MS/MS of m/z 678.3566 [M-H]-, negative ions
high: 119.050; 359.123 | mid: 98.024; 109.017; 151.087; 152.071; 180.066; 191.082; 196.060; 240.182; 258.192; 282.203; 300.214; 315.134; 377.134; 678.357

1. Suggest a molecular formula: C30H49N9O9
2. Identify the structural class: Amino acids, peptides, and analogues
3. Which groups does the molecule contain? carboxylic acid; amide; phenol; primary amine; guanidine; benzene ring
4. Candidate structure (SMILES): CC(C)C(NC(=O)C(CC(=O)O)NC(=O)C(CCCCN)NC(=O)C(N)CCCN=C(N)N)C(=O)NC(Cc1ccc(O)cc1)C(=O)O
5. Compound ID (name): Thymopentin
6. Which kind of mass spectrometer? Orbitrap ID-X, MSn scans merged into one pseudo-MS2
7. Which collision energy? stepped or merged NCE 20/30/40/60
